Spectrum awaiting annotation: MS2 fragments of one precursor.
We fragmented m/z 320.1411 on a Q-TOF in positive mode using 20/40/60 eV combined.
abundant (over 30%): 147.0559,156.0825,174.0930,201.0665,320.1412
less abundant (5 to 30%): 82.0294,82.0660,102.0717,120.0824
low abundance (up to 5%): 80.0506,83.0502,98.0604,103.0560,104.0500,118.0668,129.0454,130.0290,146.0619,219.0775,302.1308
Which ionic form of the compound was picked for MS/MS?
[M+H]+
Which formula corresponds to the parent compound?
C16H18FN3O3
Which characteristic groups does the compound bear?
amide, alcohol, benzene ring, pyrrolidine, pyrimidine
Any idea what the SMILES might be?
O=C(CCn1cnc2ccccc2c1=O)N1CC(F)CC1CO
